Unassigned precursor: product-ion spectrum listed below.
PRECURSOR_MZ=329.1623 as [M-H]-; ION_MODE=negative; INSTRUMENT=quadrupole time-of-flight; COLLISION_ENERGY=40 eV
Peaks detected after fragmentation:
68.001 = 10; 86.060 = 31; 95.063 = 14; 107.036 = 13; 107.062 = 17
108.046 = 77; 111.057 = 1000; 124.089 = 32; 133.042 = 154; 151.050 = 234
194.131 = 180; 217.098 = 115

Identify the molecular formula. C17H22N4O3
Structure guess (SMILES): Cc1ccc(C(=O)N2CCCC(c3noc(C(C)C)n3)C2)c(=O)[nH]1
